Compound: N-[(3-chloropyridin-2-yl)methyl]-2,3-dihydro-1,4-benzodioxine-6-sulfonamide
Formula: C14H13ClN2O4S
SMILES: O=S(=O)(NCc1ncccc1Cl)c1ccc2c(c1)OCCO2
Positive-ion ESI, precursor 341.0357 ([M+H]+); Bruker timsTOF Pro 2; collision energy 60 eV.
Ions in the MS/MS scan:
W (up to 5%): 79.054 90.034 151.039. M (5 to 30%): 77.038 79.018 126.011 135.045. S (over 30%): 107.013.
CCS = 174.9
